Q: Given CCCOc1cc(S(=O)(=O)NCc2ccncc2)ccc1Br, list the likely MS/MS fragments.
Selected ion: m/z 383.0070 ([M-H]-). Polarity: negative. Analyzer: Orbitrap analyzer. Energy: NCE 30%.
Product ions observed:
**faint (≤ 5 %)** 233.8976 [C6H3BrO3S-], 275.9885
**moderate (5–30 %)** 383.0051 [C15H16BrN2O3S-], 170.9439 [C6H4BrO-]
**intense (> 30 %)** 78.9181 [Br-], 64.9696 [HO2S-], 276.9521, 169.0065 [C6H5N2O2S-]
